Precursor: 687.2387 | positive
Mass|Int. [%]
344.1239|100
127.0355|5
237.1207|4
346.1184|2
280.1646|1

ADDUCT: [2M+H]+
NEUTRAL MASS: 343.1166
FORMULA: C15H19F2N3O2S
FRAGMENTS: 344.1239 C15H20F2N3O2S+; 127.0355 C7H5F2+
SMILES: CCN(Cc1ccc(F)c(F)c1)S(=O)(=O)c1cn(C(C)C)cn1
INSTRUMENT: Bruker timsTOF Pro 2
COLLISION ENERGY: 40 eV
CCS: 243.8
